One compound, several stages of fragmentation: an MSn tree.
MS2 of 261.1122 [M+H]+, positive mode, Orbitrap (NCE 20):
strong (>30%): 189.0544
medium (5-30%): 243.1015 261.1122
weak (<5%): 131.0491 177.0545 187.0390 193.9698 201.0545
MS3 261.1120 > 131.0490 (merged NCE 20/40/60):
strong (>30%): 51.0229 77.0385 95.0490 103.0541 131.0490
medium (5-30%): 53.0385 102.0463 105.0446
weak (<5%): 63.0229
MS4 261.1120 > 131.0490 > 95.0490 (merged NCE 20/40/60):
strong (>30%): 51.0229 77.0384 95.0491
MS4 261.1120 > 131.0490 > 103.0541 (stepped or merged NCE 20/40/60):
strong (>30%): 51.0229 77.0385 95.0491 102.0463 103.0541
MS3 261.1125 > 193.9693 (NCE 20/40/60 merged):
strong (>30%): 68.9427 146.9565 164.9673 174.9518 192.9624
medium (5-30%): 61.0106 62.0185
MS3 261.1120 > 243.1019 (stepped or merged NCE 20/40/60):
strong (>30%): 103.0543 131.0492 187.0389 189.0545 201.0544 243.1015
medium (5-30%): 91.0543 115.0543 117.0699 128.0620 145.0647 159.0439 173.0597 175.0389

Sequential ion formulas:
C15H17O4+ -(C6H10O3)-> C9H7O+ -(C3)-> C6H7O+
C15H17O4+ -(C6H10O3)-> C9H7O+ -(CO)-> C8H7+
C15H17O4+ -(H2O)-> C15H15O3+
formula	C15H16O4
np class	Shikimates and Phenylpropanoids > Coumarins
smiles	COc1ccc2ccc(=O)oc2c1CC(=O)C(C)C
name	Isomeranzin
